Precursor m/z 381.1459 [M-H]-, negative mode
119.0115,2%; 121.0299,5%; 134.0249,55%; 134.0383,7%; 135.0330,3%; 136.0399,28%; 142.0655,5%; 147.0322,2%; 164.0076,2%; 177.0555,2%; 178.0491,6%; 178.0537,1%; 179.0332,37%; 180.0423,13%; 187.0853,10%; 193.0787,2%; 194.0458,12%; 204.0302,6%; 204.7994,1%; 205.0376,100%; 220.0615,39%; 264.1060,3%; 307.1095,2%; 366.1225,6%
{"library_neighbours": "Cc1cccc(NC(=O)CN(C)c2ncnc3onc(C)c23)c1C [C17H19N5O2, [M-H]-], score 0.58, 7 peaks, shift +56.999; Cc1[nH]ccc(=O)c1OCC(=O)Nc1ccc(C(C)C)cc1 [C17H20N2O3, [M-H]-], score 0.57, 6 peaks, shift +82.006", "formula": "C21H22N2O5", "smiles": "COC(=O)C(NC(=O)CCc1c[nH]c2ccccc12)c1ccc(OC)c(O)c1", "instrument": "Bruker timsTOF Pro 2", "collision_energy": "40 eV", "ccs": "208.5"}
